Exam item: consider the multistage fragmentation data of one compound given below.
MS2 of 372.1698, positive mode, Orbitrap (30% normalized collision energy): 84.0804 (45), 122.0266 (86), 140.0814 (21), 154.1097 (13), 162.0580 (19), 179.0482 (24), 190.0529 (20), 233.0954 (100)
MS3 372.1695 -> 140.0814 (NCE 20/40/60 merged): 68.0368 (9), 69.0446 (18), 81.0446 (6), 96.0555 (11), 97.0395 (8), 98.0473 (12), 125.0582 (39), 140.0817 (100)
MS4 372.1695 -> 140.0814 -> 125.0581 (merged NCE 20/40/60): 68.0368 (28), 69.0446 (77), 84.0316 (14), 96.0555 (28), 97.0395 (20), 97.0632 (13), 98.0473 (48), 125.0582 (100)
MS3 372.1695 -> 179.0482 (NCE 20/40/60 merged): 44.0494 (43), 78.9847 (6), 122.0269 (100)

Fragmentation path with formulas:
C15H26N5O4S+ -(C9H16N2O3S)-> C6H10N3O+ -(CH3)-> C5H7N3O+
C15H26N5O4S+ -(C10H15N3O)-> C5H11N2O3S+
{"adduct": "[M+H]+", "formula": "C15H25N5O4S", "smiles": "c1(OC2CCCN(C(=O)CN(C)S(C)(=O)=O)C2)nccnc1N(C)C"}
